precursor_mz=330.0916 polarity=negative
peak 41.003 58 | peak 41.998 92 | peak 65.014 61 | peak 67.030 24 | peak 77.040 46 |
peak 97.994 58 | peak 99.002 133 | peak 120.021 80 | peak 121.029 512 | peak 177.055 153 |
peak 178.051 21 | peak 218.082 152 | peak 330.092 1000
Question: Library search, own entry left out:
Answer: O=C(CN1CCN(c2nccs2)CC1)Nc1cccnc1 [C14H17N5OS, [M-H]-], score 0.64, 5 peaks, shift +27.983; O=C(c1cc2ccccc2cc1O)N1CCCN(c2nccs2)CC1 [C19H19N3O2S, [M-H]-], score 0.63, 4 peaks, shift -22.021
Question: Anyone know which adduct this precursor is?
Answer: [M-H]-
Question: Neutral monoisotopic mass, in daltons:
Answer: 331.0991
Question: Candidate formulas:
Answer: C16H17N3O3S (-0.6 ppm), C10H16F3N3O6 (-0.7 ppm), C19H13F4N (+1.4 ppm), C17H10FN7 (+2.1 ppm); 34 CHNOPSFCl formulas within 5 ppm
Question: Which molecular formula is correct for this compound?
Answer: C16H17N3O3S
Question: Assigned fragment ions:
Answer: 218.082 C12H12NO3-, 177.055 C10H9O3-, 121.029 C7H5O2-, 99.002 C3H3N2S-, 41.998 CNO-
Question: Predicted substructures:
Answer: ester, amide, methoxy, benzene ring, pyrrolidine, thiazole
Question: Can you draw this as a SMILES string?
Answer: COC(=O)c1ccc(C(=O)NC2CCN(c3nccs3)C2)cc1
Question: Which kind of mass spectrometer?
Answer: Orbitrap ID-X, MSn scans merged into one pseudo-MS2
Question: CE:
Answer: NCE 20/40/45/60 merged
